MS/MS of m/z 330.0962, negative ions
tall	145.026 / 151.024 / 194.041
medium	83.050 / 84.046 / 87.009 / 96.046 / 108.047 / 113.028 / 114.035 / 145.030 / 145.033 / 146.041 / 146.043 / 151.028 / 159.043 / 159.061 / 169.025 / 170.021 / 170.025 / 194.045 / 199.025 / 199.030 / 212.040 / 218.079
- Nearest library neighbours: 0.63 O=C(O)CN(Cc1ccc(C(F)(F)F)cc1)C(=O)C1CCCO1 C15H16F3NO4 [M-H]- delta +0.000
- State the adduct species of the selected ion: [M-H]-
- Neutral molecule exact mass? 331.1031
- Possible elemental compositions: C15H16F3NO4 (+1.0 ppm), C11H26NO4PS2 (-1.8 ppm), C11H15F2N7OS (+2.4 ppm), C12H17F4NO5 (-2.4 ppm), C18H15F2NO3 (+4.5 ppm); 64 CHNOPSFCl formulas within 10 ppm
- Which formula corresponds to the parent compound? C15H16F3NO4
- Which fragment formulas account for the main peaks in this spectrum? 218.079 C13H10F2N-, 170.021 C8H3F3N-, 159.043 C8H6F3-, 151.024 C8H3F2N-, 145.030 C9H5O2-, 145.026 C7H4F3-, 84.046 C4H6NO-, 83.050 C5H7O-
- The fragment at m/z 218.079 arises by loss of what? C2H5FO4
- Proposed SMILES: O=C(O)CN(Cc1ccc(C(F)(F)F)cc1)C(=O)C1CCOC1
- Instrument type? Bruker timsTOF Pro 2
- Which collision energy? 60 eV
- CCS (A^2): 176.9
